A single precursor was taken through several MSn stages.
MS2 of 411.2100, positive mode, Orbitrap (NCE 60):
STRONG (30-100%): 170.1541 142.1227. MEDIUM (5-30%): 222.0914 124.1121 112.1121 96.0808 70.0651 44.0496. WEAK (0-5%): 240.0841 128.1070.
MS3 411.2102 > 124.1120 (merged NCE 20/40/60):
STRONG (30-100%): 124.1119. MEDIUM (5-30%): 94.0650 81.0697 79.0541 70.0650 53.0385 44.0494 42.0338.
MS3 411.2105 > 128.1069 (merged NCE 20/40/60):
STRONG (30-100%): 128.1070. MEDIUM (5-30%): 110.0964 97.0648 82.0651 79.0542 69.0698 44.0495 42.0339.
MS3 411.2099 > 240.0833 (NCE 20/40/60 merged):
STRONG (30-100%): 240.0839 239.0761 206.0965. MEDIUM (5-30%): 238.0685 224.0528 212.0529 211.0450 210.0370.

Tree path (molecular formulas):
C24H31N2O2S+ -(C16H17NO2S)-> C8H14N+
C24H31N2O2S+ -(C17H17NOS)-> C7H14NO+
C24H31N2O2S+ -(C9H17NO2)-> C15H14NS+
Ionization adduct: [M+H]+. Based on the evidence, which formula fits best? C24H30N2O2S. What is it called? Piperacetazine. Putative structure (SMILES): CC(=O)c1ccc2c(c1)N(CCCN1CCC(CCO)CC1)c1ccccc1S2.
